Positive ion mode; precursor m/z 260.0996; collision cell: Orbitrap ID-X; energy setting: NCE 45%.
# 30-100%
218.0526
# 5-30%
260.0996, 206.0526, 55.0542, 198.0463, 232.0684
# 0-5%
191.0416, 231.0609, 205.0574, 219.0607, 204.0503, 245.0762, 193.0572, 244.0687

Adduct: [M+H]+
Neutral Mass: 259.0921
Precursor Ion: C14H12F2N3+
Fragments: 218.0526 C11H6F2N3+, 206.0526 C10H6F2N3+, 55.0542 C4H7+
Formula: C14H11F2N3
Rdbe: 10
Groups: aniline nitrogen; nitrile; benzene ring; pyridine; pyrrolidine; aryl fluoride
Smiles: N#Cc1cnc2c(F)cc(F)cc2c1N1CCCC1
